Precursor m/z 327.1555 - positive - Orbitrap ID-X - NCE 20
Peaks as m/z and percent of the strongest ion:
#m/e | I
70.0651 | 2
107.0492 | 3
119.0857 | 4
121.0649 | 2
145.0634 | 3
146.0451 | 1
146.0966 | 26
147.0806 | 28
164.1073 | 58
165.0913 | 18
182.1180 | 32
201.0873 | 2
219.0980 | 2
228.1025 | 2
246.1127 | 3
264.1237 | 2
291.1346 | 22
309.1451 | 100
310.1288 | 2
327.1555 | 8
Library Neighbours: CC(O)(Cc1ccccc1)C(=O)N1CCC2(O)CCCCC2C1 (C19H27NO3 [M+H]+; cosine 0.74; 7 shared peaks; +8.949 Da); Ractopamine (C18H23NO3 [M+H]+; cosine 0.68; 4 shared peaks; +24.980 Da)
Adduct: [M+H]+
Formula: C15H22N2O6
Smiles: CC(NC(=O)C(N)CC(O)C(=O)O)C(O)C12CC1CC=CC2=O
